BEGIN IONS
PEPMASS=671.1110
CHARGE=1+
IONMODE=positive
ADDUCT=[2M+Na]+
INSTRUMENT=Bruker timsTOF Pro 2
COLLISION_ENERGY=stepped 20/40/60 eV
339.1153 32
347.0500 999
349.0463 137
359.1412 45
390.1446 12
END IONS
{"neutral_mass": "324.0602", "formula": "C14H16N2O3S2", "precursor_ion": "C28H32N4NaO6S4+"}
